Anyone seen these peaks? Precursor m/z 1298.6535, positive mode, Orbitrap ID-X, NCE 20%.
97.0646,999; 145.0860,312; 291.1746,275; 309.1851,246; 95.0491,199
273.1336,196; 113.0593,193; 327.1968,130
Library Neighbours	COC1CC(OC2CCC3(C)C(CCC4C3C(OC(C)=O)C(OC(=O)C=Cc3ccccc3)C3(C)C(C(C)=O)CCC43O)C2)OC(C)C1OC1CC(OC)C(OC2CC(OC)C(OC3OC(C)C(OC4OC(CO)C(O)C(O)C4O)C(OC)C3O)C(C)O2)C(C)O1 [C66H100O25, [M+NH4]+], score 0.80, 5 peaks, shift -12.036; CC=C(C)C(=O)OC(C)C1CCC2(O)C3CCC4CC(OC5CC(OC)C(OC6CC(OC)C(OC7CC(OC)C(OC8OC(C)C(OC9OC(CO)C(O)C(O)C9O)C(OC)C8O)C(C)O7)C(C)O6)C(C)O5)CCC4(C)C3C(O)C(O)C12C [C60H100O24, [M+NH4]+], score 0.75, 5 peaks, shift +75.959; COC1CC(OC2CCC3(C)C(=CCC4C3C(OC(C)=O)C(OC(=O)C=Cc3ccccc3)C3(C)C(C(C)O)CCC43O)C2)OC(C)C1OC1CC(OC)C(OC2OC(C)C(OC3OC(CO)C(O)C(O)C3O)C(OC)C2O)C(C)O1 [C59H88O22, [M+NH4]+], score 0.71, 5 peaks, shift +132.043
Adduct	[M+NH4]+
Formula	C64H96O26
Fragments	95.0491 C6H7O+
Class	Steroids and steroid derivatives / Steroidal glycosides
Np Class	Terpenoids > Steroids > Pregnane steroids
Smiles	COC1CC(OC2CCC3(C)C(=CCC4(O)C3C(OC(C)=O)C(OC(=O)c3ccccc3)C3(C)C(C(C)=O)CCC43O)C2)OC(C)C1OC1CC(OC)C(OC2CC(OC)C(OC3OC(C)C(OC4OC(CO)C(O)C(O)C4O)C(OC)C3O)C(C)O2)C(C)O1
Reported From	Hoya carnosa
